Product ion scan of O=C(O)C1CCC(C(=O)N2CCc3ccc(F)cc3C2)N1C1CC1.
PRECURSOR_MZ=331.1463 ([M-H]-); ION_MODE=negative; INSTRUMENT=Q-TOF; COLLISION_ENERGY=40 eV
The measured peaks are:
over 30%: m/z 112.0411, 148.0573, 150.0721, 152.0718, 162.0722, 331.1473
5 to 30%: m/z 71.0136, 82.0663, 108.0445, 121.0461, 125.0715, 133.0450, 136.0771, 146.0404, 162.0364, 176.0518, 192.0829, 202.0671, 204.0836, 259.1242
CCS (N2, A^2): 176.7
